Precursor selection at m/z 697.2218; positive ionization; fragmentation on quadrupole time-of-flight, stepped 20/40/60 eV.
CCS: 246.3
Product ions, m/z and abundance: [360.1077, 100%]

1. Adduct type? [2M+Na]+
2. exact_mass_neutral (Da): 337.1175
3. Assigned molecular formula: C17H15N5O3
